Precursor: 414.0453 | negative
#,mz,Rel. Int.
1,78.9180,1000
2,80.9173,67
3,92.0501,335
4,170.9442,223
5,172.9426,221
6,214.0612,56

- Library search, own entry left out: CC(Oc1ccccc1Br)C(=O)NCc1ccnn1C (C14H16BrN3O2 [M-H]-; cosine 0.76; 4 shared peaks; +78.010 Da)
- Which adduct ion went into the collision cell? [M-H]-
- Neutral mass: 415.0532
- Anyone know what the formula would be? C19H18BrN3O3
- Ion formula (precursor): C19H17BrN3O3-
- Which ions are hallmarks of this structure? 78.9180 = bromide
- Molecule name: 2-(4-bromophenoxy)-N-(1,5-dimethyl-3-oxo-2-phenyl-2,3-dihydro-1H-pyrazol-4-yl)acetamide
- Structure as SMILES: Cc1c(NC(=O)COc2ccc(Br)cc2)c(=O)n(-c2ccccc2)n1C
- Instrument: Bruker timsTOF Pro 2
- CE: 60 eV
- Collision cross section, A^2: 197.6
